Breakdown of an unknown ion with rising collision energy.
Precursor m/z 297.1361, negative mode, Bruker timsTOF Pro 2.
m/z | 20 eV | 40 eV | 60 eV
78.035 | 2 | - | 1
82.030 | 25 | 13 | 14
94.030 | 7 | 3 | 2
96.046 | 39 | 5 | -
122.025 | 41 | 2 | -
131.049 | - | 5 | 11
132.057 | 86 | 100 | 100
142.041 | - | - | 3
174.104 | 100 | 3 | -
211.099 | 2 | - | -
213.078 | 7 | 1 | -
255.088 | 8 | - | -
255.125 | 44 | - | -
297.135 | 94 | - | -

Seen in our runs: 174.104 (C10H12N3-) tops the low-energy scan, 132.057 (C7H6N3-) tops the high-energy scan.
Adduct: [M-H]-
Formula: C16H18N4O2
Smiles: Cc1cc(CC(=O)Nc2nc3ccccc3n2C(C)C)no1
